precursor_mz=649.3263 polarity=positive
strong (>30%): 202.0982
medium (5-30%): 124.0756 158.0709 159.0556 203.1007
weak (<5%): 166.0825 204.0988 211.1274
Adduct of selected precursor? [2M+H]+. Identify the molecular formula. C18H20N4O2. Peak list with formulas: 202.0982 C11H12N3O+; 159.0556 C9H7N2O+; 158.0709 C9H8N3+; 124.0756 C7H10NO+. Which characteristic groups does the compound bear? amide; benzene ring; morpholine; pyrazole. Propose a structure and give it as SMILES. Cc1ccc2[nH]nc(C(=O)N3CCOCC3c3cccn3C)c2c1. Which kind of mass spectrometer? Bruker timsTOF Pro 2. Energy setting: 60 eV. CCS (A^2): 243.4.
